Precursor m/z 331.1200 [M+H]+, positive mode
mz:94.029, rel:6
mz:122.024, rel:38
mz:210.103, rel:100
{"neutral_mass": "330.1117", "formula": "C19H14N4O2", "precursor_ion": "C19H15N4O2+", "fragments": "210.103 C13H12N3+, 122.024 C6H4NO2+, 94.029 C5H4NO+", "smiles": "c1(O)ccc(C(=O)Nc2nc3ccccc3n2-c2ccccc2)cn1", "instrument": "Bruker timsTOF Pro 2", "collision_energy": "40 eV", "ccs": "178.8"}
